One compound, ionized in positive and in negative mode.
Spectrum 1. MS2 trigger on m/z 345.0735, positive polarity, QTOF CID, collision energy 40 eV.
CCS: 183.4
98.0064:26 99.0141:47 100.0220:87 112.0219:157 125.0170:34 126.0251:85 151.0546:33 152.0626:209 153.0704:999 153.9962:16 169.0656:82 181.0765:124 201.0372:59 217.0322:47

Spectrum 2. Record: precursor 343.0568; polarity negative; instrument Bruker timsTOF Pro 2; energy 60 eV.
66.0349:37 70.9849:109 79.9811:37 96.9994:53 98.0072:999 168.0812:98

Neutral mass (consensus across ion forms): 344.0662 from 345.0735 as [M+H]+, 344.0641 from 343.0568 as [M-H]-
formula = C17H16N2O2S2
fragments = from the [M-H]- precursor, 98.0072 C4H4NS-; 96.9994 C4H3NS-; 79.9811 H2NO2S-
smiles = O=S(=O)(NCCc1nccs1)c1ccc(-c2ccccc2)cc1
name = N-[2-(1,3-thiazol-2-yl)ethyl]-[1,1'-biphenyl]-4-sulfonamide
